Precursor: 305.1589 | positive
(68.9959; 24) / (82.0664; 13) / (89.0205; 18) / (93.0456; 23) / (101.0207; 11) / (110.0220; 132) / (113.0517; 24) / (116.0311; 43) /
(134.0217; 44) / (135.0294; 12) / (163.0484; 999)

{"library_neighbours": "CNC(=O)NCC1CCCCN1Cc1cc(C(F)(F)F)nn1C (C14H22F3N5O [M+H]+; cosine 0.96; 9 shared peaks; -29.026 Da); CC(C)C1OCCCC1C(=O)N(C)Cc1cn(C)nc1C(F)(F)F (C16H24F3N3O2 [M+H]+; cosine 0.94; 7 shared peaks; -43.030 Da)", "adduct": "[M+H]+", "candidate_formulas": "C13H19F3N4O (+1.7 ppm), C12H24ClF3N2O (-4.3 ppm), C8H22F2N6O2S (+7.6 ppm); 23 CHNOPSFCl formulas within 10 ppm", "formula": "C13H19F3N4O", "fragments": "163.0484 C6H6F3N2+, 134.0217 C5H3F3N+, 116.0311 C5H4F2N+", "smiles": "CCC1C(=O)NCCCN1Cc1cc(C(F)(F)F)nn1C", "instrument": "Bruker timsTOF Pro 2", "collision_energy": "60 eV", "ccs": "170.0"}
